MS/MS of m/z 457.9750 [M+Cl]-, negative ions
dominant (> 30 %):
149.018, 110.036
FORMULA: C17H12Cl3N5O2
FRAGMENTS: 110.036 C4H4N3O-
SMILES: NC(=O)c1nnn(Cc2cc(Cl)c(C(=O)c3ccc(Cl)cc3)c(Cl)c2)c1N
NAME: Carboxyamidotriazole
INSTRUMENT: Orbitrap ID-X
COLLISION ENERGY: NCE 60
